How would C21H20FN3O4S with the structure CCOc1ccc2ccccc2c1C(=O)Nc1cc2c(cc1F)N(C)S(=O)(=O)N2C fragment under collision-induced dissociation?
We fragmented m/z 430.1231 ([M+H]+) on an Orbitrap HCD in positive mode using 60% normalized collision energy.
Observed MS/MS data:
115.054 : 7; 143.049 : 10; 171.044 : 100; 171.079 : 2; 181.065 : 10; 199.075 : 6
